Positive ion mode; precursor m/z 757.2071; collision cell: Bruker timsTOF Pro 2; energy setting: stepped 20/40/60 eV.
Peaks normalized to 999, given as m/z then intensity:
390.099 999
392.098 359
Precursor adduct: [2M+Na]+. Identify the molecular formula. C20H18ClN3O2. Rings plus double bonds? 13.
